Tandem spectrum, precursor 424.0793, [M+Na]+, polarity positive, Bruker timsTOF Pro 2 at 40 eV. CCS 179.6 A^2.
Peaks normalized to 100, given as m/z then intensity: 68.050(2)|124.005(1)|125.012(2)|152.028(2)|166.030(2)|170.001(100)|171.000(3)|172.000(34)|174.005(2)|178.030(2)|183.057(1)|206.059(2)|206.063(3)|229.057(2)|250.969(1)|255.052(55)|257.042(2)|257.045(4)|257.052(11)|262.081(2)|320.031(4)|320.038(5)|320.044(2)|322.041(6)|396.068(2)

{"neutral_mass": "401.0891", "precursor_ion": "C18H16ClN5NaO4+", "fragments": "322.041 C17H9ClN3O2+, 170.001 C7H5ClNO2+", "formula": "C18H16ClN5O4", "rdbe": "13", "groups": "amide; nitro; benzene ring; aryl chloride", "smiles": "CN(Cc1cc([N+](=O)[O-])ccc1Cl)C(=O)CCn1nnc2ccccc2c1=O"}
